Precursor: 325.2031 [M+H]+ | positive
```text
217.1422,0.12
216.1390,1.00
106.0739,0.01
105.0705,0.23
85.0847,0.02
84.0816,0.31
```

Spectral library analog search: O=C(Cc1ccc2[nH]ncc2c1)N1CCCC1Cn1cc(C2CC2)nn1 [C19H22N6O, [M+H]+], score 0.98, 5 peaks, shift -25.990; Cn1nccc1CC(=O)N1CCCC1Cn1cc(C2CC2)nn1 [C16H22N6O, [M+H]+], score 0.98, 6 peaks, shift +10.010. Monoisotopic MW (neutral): 324.1950. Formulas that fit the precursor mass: C16H33FOS2 (+0.4 ppm), C11H26ClFN8 (+1.6 ppm), C19H24N4O (+2.5 ppm), C12H21FN10 (+7.3 ppm); 24 CHNOPSFCl formulas within 10 ppm. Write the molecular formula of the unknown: C19H24N4O. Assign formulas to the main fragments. 216.1390 C14H18NO+; 105.0705 C8H9+; 84.0816 C5H10N+. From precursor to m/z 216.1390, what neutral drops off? C5H7N3. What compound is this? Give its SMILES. Cc1ccccc1CC(=O)N1CCCC1Cn1cc(C2CC2)nn1. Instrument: Bruker timsTOF Pro 2. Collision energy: 40 eV. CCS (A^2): 169.8.
